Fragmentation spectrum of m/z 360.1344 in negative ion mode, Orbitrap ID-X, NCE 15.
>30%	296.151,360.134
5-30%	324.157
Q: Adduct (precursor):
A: [M+Cl]-
Q: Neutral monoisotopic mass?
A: 325.1651
Q: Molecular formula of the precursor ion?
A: C16H19ClN7O-
Q: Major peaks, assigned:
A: 324.157 C16H18N7O-
Q: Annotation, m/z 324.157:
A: C16H18N7O-
Q: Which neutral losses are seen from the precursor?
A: ClH (hydrogen chloride) to 324.157
Q: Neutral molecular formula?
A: C16H19N7O
Q: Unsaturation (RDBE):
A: 11
Q: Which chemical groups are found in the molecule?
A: amide; benzene ring; pyrazole
Q: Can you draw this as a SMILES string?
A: Cc1cc(C)n(CCNC(=O)c2ccc(C)c(-n3cnnn3)c2)n1
Q: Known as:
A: EiM08-40251
